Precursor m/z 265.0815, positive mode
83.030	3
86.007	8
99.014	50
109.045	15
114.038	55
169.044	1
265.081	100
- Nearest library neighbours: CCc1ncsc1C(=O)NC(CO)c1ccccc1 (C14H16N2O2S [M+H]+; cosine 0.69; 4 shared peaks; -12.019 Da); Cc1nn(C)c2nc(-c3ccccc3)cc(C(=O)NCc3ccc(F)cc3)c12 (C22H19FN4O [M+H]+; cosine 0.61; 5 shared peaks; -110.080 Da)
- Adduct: [M+H]+
- Based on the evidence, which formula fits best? C13H13FN2OS
- Are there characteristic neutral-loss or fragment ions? 109.045 = fluorobenzyl
- Give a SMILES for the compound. CCc1ncc(C(=O)NCc2ccc(F)cc2)s1
- Which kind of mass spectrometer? Bruker timsTOF Pro 2
- Energy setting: 20/40/60 eV combined
